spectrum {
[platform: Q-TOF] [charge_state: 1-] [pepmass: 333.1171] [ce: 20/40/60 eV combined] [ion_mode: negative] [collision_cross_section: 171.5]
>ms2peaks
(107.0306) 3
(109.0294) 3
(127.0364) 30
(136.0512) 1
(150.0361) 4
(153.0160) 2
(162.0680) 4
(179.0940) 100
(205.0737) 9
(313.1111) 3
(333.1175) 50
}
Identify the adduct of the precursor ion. [M-H]-
Identify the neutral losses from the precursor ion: FH (hydrogen fluoride) to 313.1111
What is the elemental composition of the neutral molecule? C16H16F2N4O2
Tentative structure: O=C(Cc1cccc(F)c1F)NC1CCN(c2ncc[nH]c2=O)C1
